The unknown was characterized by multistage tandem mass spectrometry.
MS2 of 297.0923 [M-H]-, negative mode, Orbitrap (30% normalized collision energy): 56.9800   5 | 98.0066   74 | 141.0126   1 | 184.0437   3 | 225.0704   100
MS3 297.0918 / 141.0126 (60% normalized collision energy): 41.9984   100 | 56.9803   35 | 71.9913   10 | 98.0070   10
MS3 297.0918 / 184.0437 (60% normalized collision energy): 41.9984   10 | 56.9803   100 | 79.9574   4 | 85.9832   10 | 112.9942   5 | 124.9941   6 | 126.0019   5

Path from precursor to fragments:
C13H17N2O4S-, minus C8H12O3 gives C5H5N2OS-
{"formula": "C13H18N2O4S", "smiles": "s1cc(C(=O)N(CCC(=O)O)CC2CCCO2)c(C)n1"}
